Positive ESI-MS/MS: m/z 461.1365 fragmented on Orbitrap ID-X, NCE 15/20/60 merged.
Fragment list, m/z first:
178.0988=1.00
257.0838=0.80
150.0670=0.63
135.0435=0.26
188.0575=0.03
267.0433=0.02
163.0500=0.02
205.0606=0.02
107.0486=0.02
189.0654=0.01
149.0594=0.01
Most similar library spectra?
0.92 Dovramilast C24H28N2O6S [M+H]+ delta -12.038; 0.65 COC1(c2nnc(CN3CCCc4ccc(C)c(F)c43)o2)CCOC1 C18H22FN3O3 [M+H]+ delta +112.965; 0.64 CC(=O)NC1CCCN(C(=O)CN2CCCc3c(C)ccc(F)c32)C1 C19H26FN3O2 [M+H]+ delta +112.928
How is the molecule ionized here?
[M+H]+
Predicted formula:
C22H24N2O7S
What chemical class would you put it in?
Organoheterocyclic compounds > Isoindoles and derivatives > Isoindolines
Exam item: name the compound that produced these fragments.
Apremilast
SMILES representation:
O(C)c1ccc(C(CS(C)(=O)=O)N2C(=O)c3cccc(NC(C)=O)c3C2=O)cc1OCC
